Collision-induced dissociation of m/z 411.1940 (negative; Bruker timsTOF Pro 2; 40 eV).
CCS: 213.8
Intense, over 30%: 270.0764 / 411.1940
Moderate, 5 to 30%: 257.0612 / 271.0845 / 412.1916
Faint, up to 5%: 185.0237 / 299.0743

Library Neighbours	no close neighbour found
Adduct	[M-H]-
Neutral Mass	412.1998
Formula	C23H28N2O5
Smiles	CCC1CCCN(C(=O)c2cc(NC(=O)c3cc(OC)cc(OC)c3)ccc2O)C1
